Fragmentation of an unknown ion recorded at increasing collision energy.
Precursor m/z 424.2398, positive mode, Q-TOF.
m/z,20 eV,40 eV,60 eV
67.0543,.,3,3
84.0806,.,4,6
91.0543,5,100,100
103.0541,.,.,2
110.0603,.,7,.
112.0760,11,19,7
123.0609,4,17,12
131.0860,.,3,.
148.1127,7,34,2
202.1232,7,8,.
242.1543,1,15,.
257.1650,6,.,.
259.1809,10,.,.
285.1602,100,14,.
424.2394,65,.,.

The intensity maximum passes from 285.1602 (C17H21N2O2+) at low energy to 91.0543 (C7H7+) at high energy.
Which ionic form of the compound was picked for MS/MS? [M+H]+
Assign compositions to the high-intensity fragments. 285.1602 C17H21N2O2+; 242.1543 C16H20NO+; 123.0609 C8H8F+; 112.0760 C6H10NO+; 91.0543 C7H7+
Determine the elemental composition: C25H30FN3O2
Structure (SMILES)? Cc1cccc(F)c1CNC(=O)N1CCC(C(=O)N(Cc2ccccc2)C2CC2)CC1
